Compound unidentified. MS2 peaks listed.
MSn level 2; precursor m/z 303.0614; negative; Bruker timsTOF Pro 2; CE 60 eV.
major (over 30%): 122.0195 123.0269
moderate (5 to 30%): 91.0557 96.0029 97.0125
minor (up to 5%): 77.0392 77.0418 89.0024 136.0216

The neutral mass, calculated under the [M-H]- assumption, is 303.0614 + 1.0073 = 304.0687 Da.
formula_candidates=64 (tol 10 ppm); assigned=C15H13FN2O2S; error=+1.6 ppm; rdbe=10
Reading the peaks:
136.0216 C7H6NS-, loss of C8H6FNO2
123.0269 C7H7S-, loss of C8H5FN2O2
122.0195 C7H6S-, loss of C8H6FN2O2
96.0029 C5H4S-, loss of C10H8FN2O2
Name: N-(3-carbamoyl-4-fluorophenyl)-3-cyclopropylthiophene-2-carboxamide; Formula: C15H13FN2O2S; SMILES: NC(=O)c1cc(NC(=O)c2sccc2C2CC2)ccc1F
